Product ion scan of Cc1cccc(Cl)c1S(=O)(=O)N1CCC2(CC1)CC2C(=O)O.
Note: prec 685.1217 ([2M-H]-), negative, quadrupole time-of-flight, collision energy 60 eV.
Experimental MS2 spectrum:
[342.0576,100]
[203.9899,18]
[203.9859,6]
[188.9785,4]
Collision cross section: 230.0
